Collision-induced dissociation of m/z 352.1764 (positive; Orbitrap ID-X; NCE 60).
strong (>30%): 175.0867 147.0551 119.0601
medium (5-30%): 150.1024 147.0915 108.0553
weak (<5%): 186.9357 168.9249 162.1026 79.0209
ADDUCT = [M+H]+
NEUTRAL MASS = 351.1695
PRECURSOR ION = C19H22N5O2+
FRAGMENTS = 175.0867 C10H11N2O+, 147.0915 C9H11N2+, 147.0551 C8H7N2O+, 119.0601 C7H7N2+, 108.0553 C5H6N3+
FORMULA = C19H21N5O2
RDBE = 12
GROUPS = amide, benzene ring, imidazole, pyrimidine
SMILES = CCn1c(=O)n(CC(=O)Nc2cnc(CC3CC3)nc2)c2ccccc21
